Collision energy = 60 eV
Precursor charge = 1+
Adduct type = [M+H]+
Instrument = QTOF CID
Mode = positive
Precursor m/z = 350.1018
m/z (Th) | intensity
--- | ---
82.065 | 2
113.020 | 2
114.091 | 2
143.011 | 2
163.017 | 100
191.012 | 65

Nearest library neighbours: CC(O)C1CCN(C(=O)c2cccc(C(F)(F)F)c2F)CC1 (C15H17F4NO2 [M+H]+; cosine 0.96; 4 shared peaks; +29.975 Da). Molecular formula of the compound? C15H15F4NO4. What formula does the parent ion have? C15H16F4NO4+. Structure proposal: COCC1(C(=O)O)CCCN1C(=O)c1ccc(F)cc1C(F)(F)F.
